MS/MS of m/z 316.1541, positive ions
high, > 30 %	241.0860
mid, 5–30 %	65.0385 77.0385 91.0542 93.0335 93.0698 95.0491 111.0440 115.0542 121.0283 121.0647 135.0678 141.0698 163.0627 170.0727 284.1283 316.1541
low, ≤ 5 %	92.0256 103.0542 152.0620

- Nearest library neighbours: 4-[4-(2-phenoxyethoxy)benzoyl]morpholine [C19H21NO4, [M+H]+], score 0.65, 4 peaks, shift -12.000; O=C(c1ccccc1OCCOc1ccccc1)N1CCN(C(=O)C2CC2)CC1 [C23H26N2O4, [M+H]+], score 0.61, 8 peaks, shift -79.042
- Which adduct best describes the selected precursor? [M+H]+
- What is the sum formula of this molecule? C18H21NO4
- What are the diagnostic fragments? 77.0385 = phenyl
- What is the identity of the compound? N-(2-methoxyethyl)-3-(2-phenoxyethoxy)benzamide
- Connectivity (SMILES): COCCNC(=O)c1cccc(OCCOc2ccccc2)c1
- Which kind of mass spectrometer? Orbitrap ID-X, MSn scans merged into one pseudo-MS2
- Energy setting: merged NCE 20/30/40/60
